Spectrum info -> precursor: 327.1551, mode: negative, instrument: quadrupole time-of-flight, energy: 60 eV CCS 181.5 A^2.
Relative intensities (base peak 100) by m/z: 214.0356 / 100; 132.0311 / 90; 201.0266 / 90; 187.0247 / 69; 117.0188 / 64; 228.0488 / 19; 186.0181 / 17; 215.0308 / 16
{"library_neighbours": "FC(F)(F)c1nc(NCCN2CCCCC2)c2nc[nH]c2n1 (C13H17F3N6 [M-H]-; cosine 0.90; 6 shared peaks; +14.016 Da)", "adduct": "[M-H]-", "neutral_mass": "328.1623", "formula": "C14H19F3N6", "smiles": "C1CCCCCN1CCNc1nc(C(F)(F)F)nc2[nH]cnc12"}
